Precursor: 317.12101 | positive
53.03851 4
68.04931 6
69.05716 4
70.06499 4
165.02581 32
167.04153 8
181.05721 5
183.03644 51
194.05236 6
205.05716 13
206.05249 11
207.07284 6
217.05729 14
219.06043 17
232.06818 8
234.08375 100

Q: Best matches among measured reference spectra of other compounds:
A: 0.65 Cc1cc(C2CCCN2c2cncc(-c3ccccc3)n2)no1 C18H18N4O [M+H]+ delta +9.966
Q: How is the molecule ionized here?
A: [M+H]+
Q: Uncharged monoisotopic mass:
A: 316.1136
Q: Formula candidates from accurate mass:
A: C16H14F2N4O (+0.5 ppm), C12H19F3O6 (+1.1 ppm), C16H22F2S2 (+2.0 ppm), C8H21FN6O2S2 (-4.5 ppm); 27 CHNOPSFCl formulas within 5 ppm
Q: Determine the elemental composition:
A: C16H14F2N4O
Q: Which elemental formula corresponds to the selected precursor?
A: C16H15F2N4O+
Q: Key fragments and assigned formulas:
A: 234.08375 C12H10F2N3+, 232.06818 C12H8F2N3+, 217.05729 C12H7F2N2+, 206.05249 C10H6F2N3+, 205.05716 C11H7F2N2+, 167.04153 C8H5F2N2+, 165.02581 C8H3F2N2+, 68.04931 C4H6N+
Q: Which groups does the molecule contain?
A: benzene ring, pyrrolidine, aryl fluoride
Q: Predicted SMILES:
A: n1cc(N2CCCC2c2cc(C)on2)nc2cc(F)c(F)cc12
Q: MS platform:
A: Orbitrap ID-X
Q: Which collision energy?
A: NCE 60%
